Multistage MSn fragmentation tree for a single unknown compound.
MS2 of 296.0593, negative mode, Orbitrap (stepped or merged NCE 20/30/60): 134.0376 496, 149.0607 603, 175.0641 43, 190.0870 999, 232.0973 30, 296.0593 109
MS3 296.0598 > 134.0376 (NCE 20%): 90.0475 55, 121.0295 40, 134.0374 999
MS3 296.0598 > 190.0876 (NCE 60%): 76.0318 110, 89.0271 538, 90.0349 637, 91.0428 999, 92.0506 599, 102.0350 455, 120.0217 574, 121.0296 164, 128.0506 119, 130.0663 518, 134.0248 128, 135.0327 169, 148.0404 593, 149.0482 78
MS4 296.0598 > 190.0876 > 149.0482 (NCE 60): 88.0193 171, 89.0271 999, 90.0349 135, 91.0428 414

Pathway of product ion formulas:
C13H14NO5S- -(C5H8NO3S)-> C8H6O2-
What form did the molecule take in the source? [M-H]-. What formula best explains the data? C13H15NO5S. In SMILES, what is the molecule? COC(=O)c1ccc(S(=O)(=O)CC(=O)NC2CC2)cc1.
